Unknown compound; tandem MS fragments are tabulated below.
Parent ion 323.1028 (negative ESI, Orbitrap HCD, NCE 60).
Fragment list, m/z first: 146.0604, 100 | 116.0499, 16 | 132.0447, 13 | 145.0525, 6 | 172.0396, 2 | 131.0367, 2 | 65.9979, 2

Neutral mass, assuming [M-H]-: 323.1028 + 1.0073 = 324.1101 Da.
We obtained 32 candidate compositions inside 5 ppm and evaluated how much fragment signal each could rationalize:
C13H17ClN6O2 -0.2 ppm, 100%
C12H17N6O3P +0.3 ppm, 100%
C11H13FN8O3 +1.9 ppm, 100%
C18H16N2O4 -2.9 ppm, 100%
C16H15F3N2O2 +4.7 ppm, 100%
Coverage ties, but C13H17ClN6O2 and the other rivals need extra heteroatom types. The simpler C18H16N2O4 is right (-2.9 ppm; RDBE 12).
So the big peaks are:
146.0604 C9H8NO-, loss of C9H7NO3
145.0525 C9H7NO-, loss of C9H8NO3
132.0447 C8H6NO-, loss of C10H9NO3
116.0499 C8H6N-, loss of C10H9NO4
Likely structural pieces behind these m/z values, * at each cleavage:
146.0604 *Cc1noc2ccc(C)cc12
145.0525 *Cc1noc2ccc(C)cc12
132.0447 *c1noc2ccc(C)cc12
Compound: C(=O)(Cc1noc2ccc(C)cc12)Nc1cccc(C(=O)OC)c1; Formula: C18H16N2O4
